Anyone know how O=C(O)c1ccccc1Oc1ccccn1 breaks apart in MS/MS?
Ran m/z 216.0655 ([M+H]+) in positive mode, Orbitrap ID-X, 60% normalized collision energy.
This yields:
    51.023[11]
    78.034[33]
    96.044[78]
    115.054[100]
    116.049[6]
    142.065[35]
    170.060[78]
    198.055[12]
